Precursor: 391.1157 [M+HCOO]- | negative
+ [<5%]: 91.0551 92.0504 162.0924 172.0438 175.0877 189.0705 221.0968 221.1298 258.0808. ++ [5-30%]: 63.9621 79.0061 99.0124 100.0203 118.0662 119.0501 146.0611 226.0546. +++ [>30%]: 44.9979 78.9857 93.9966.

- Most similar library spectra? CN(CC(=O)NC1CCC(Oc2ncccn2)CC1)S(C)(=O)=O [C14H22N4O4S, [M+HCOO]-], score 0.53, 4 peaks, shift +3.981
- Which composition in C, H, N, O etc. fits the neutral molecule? C12H21F3N2O4S
- Major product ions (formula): 226.0546 C10H12NO3S-, 189.0705 C7H13N2O2S-, 100.0203 C4H3FNO-, 93.9966 CH4NO2S-, 79.0061 C4HNO-, 78.9857 CH3O2S-, 63.9621 O2S-
- Rings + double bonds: 2
- What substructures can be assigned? amide; methoxy; sulfonamide; piperidine; trifluoromethyl
- Putative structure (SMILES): COC1(CNC(=O)CCC(F)(F)F)CCN(S(C)(=O)=O)CC1
- Instrument: Orbitrap ID-X
- Energy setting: NCE 60
